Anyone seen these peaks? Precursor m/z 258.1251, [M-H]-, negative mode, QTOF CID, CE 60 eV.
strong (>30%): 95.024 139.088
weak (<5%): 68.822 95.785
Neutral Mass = 259.1321
Candidate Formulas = C14H17N3O2 (+1.2 ppm), C11H21ClF3N (+3.5 ppm), C12H22NO3P (-5.2 ppm), C9H17F4N3O (+6.2 ppm); 12 CHNOPSFCl formulas within 10 ppm
Formula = C14H17N3O2
Smiles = CCC(CC)C(=O)Nc1nonc1-c1ccccc1
